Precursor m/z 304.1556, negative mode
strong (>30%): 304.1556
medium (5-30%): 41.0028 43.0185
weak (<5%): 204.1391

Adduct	[M-H]-
Formula	C17H23NO4
Fragments	43.0185 C2H3O-; 41.0028 C2HO-
Rdbe	7
Smiles	CCCN(Cc1ccc(C)cc1)C(=O)C1CCC(C(=O)O)O1
Instrument	Orbitrap ID-X
Collision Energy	NCE 20/60 merged
